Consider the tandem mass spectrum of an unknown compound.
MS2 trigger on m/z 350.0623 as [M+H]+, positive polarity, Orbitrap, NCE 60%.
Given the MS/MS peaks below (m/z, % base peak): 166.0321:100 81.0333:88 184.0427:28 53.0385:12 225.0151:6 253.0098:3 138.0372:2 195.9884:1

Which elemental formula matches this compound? C15H15N3O3S2. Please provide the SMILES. o1cccc1CNC(=O)CSc1nc2sc(C)c(C)c2c(=O)[nH]1.
